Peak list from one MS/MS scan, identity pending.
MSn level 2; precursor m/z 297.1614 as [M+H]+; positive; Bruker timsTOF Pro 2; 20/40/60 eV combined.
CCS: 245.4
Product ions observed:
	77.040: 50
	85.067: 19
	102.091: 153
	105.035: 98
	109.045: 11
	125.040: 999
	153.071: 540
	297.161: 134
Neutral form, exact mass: 296.1536. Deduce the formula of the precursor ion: C15H22FN2O3+. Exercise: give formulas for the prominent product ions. 153.071 C9H10FO+, 125.040 C7H6FO+, 102.091 C5H12NO+. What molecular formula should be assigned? C15H21FN2O3. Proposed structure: CCOc1ccc(CNC(=O)NCC2CCOC2)cc1F. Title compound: 1-[(4-ethoxy-3-fluorophenyl)methyl]-3-[(oxolan-3-yl)methyl]urea.
